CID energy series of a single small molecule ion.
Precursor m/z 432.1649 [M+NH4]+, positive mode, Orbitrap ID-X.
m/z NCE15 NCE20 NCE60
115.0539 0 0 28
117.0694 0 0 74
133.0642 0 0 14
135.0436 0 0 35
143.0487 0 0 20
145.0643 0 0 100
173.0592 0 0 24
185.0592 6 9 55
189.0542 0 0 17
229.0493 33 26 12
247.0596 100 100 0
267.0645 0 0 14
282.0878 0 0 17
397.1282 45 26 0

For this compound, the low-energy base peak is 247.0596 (C13H11O5+) and the high-energy base peak is 145.0643 (C10H9O+).
Fragments	397.1282 C22H21O7+; 282.0878 C17H14O4+; 267.0645 C16H11O4+; 247.0596 C13H11O5+; 229.0493 C13H9O4+; 189.0542 C11H9O3+; 185.0592 C12H9O2+; 173.0592 C11H9O2+
Formula	C22H22O8
Class	Lignans, neolignans and related compounds > Lignan lactones > Podophyllotoxins
Name	podophyllotoxin
Smiles	COc1c(OC)cc(C2c3cc4c(cc3C(O)C3COC(=O)C23)OCO4)cc1OC
